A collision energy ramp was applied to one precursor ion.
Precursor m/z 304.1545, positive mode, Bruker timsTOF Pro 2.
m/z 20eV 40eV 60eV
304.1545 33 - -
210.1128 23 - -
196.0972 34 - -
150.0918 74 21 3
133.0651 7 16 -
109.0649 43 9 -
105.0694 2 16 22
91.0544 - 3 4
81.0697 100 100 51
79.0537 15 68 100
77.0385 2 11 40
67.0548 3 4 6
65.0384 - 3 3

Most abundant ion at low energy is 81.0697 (C6H9+); at high energy it is 79.0537 (C6H7+).
{"adduct": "[M+H]+", "fragments": "210.1128 C11H16NO3+, 196.0972 C10H14NO3+, 150.0918 C9H12NO+, 133.0651 C9H9O+, 109.0649 C7H9O+, 105.0694 C8H9+, 81.0697 C6H9+, 79.0537 C6H7+", "formula": "C17H21NO4", "smiles": "CC(COc1ccccc1)(NC(=O)C1CC1C1CC1)C(=O)O"}
